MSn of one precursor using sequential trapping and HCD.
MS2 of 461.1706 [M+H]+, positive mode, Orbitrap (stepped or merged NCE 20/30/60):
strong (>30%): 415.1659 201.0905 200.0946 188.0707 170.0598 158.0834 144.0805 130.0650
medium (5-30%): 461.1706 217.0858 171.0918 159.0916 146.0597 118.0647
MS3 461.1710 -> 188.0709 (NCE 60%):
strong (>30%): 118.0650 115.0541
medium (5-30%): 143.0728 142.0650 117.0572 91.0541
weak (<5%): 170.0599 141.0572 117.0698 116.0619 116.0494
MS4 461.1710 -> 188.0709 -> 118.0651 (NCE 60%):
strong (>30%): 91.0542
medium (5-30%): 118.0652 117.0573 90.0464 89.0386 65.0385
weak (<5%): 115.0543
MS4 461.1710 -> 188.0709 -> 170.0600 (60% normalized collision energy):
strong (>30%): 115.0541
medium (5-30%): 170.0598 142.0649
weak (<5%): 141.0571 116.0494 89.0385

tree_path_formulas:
C26H25N2O6+ -(C15H15NO4)-> C11H10NO2+ -(C3H2O2)-> C8H8N+
C26H25N2O6+ -(C15H15NO4)-> C11H10NO2+ -(H2O)-> C11H8NO+
Question: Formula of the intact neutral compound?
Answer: C26H24N2O6
Question: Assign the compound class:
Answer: Carboxylic acids and derivatives
Question: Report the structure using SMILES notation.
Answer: Cc1c(OCC(=O)NC(Cc2c[nH]c3ccccc23)C(=O)O)ccc2c3c(c(=O)oc12)CCC3
Question: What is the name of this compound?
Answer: EiM07-17170
